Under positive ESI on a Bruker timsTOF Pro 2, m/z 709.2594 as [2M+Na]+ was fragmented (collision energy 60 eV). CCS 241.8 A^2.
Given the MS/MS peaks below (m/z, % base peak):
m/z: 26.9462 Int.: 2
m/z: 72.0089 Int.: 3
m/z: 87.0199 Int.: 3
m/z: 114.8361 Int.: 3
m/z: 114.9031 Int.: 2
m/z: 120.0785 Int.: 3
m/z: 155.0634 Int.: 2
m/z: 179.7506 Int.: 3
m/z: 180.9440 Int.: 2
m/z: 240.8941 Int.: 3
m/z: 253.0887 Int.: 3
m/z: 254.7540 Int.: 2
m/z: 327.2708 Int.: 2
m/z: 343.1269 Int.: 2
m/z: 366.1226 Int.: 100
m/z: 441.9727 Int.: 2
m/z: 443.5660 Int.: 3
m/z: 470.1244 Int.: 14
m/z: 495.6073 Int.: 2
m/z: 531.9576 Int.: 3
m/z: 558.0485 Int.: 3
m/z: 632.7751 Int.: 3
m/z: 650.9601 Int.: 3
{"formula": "C18H21N3O2S", "smiles": "CC(C)c1nc(C2CCCN2C(=O)C2Cc3ccccc3S2)no1"}
